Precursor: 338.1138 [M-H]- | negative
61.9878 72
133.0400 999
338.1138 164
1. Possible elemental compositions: C13H17F4N3O3 (+1.4 ppm), C18H17N3O4 (-2.4 ppm), C18H23ClFNS (-3.8 ppm), C16H16F3N3O2 (+4.8 ppm); 32 CHNOPSFCl formulas within 5 ppm
2. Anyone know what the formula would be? C18H17N3O4
3. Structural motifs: ester, amide, methoxy, benzene ring, furan, pyrazole
4. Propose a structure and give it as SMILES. COC(=O)c1ccc(C(=O)NCCn2cc(-c3ccco3)cn2)cc1
5. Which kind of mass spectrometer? Orbitrap ID-X
6. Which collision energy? NCE 20%
